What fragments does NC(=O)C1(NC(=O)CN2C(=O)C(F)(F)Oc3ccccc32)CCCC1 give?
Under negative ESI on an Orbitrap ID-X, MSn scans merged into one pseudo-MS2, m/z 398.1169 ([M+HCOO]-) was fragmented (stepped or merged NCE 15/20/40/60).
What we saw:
41.998 9 CNO-
44.998 3
102.035 7 C7H4N-
118.030 15 C7H4NO-
120.045 2 C7H6NO-
134.025 45 C7H4NO2-
148.040 2 C8H6NO2-
153.067 21 C7H9N2O2-
158.025 3 C9H4NO2-
159.020 2
184.021 34 C8H4F2NO2-
198.037 9 C9H6F2NO2-
241.098 15 C14H13N2O2-
268.109 6 C15H14N3O2-
284.104 16 C15H14N3O3-
291.095 8 C15H13F2N2O2-
302.115 5 C15H16N3O4-
308.121 3 C15H16F2N3O2-
334.101 51 C16H14F2N3O3-
352.111 100 C16H16F2N3O4-
